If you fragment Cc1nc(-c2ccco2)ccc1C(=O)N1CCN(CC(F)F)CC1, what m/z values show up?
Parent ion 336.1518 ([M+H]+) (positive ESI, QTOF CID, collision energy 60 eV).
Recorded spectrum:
[
188.071 = 5 C11H10NO2+;
186.056 = 11 C11H8NO2+;
160.076 = 5 C10H10NO+;
158.061 = 100;
157.053 = 7;
140.050 = 4 C7H7FNO+;
132.082 = 5;
131.050 = 29;
130.066 = 64;
129.058 = 5;
128.050 = 6;
117.058 = 7 C8H7N+;
115.055 = 3;
104.050 = 4;
103.055 = 51;
102.048 = 3;
91.055 = 5;
89.039 = 3;
77.039 = 15 C6H5+
]
CCS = 182.4
